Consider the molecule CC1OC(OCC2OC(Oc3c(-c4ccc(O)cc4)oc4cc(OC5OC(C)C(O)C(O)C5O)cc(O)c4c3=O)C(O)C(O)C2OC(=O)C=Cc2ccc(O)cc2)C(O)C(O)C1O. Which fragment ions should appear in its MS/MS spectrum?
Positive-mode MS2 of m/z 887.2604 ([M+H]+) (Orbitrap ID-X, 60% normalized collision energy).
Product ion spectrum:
strong (>30%): 147.0439 [C9H7O2+] 287.0553
medium (5-30%): 91.0539 [C7H7+] 119.0489 [C8H7O+]
weak (<5%): 65.0383 [C5H5+] 71.0489 [C4H7O+] 85.0282 [C4H5O2+] 121.0281 153.0180 [C7H5O4+] 165.0183
